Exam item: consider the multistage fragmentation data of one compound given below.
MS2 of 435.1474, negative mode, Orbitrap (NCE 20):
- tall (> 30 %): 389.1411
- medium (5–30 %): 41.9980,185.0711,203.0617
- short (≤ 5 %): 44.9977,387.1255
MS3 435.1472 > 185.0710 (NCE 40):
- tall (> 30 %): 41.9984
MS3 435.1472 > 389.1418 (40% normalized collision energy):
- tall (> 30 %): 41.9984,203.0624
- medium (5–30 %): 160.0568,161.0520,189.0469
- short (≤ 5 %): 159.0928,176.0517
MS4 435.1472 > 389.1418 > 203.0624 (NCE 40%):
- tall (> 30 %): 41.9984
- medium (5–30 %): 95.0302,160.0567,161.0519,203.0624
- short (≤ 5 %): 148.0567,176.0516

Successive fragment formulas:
C23H20FN4O4- -(C12H11FN2O3)-> C11H9N2O-
C23H20FN4O4- -(CH2O2)-> C22H18FN4O2- -(C11H10N2O)-> C11H8FN2O-
adduct: [M+HCOO]-
formula: C22H19FN4O2
smiles: O=C(Cn1cnc(-c2ccc(F)cc2)cc1=O)NCCc1c[nH]c2ccccc12
